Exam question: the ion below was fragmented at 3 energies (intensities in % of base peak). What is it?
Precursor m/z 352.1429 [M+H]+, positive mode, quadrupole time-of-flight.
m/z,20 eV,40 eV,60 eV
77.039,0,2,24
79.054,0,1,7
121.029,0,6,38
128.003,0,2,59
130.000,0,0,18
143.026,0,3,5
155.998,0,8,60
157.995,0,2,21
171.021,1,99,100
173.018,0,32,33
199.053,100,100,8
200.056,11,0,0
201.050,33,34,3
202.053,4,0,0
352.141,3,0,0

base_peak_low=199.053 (C10H12ClO2+); base_peak_high=171.021 (C8H8ClO2+)
1. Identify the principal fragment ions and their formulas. 199.053 C10H12ClO2+; 171.021 C8H8ClO2+; 121.029 C7H5O2+; 77.039 C6H5+
2. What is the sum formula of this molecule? C17H22ClN3O3
3. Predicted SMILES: n1cccn1C1C(O)CC1NCc1cc(Cl)c(OC)c(OCC)c1
4. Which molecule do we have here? (1R,2R,3S)-3-{[(3-chloro-5-ethoxy-4-methoxyphenyl)methyl]amino}-2-(1H-pyrazol-1-yl)cyclobutan-1-ol
